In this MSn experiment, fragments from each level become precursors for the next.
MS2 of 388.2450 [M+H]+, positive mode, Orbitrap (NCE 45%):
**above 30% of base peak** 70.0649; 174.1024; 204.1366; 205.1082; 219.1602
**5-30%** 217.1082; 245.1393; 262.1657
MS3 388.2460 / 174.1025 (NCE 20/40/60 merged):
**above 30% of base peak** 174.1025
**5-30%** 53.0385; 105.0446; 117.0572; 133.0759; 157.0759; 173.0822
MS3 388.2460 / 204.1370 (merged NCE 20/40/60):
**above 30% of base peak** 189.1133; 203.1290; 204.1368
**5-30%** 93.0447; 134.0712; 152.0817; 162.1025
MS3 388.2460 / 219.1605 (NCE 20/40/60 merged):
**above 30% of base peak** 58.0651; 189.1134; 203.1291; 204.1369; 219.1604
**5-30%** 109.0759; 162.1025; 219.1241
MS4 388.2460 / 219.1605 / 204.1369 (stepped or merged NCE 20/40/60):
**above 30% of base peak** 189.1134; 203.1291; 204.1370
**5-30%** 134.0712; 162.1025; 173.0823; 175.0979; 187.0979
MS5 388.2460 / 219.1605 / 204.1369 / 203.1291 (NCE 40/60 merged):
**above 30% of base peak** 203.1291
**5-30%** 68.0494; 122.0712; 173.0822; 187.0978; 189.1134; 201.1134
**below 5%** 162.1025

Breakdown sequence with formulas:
C19H30N7O2+, minus C9H18N4O2 gives C10H12N3+
C19H30N7O2+, minus C8H14N3O2 gives C11H16N4+
C19H30N7O2+, minus C7H11N3O2 gives C12H19N4+, minus CH3 gives C11H16N4+, minus H gives C11H15N4+
Deduce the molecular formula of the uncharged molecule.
C19H29N7O2
Any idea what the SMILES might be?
CCc1noc(CN(C)C(=O)c2nc(C)c(C)c(N3CCC(N(C)C)C3)n2)n1
